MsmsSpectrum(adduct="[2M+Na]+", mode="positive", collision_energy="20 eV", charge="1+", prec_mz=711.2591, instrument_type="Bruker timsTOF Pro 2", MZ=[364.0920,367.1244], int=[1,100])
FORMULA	C16H19F3N2O3
